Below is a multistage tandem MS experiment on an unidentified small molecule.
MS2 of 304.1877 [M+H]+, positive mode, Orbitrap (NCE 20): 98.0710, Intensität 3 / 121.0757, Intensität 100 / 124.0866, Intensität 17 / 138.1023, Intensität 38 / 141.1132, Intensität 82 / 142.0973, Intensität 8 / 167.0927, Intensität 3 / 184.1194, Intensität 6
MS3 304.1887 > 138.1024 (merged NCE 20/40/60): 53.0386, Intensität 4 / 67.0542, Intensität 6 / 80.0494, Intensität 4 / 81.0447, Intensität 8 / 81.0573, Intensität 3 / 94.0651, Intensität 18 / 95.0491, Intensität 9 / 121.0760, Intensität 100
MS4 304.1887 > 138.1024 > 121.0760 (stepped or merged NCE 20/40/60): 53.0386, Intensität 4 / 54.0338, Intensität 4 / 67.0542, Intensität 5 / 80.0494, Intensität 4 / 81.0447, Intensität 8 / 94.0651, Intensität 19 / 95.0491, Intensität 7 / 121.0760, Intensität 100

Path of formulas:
C14H22N7O+ -(C7H10N4O)-> C7H12N3+ -(H3N)-> C7H9N2+
FORMULA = C14H21N7O
SMILES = CCc1nc(C(C)NC(=O)NC2CCCc3cn[nH]c32)n[nH]1
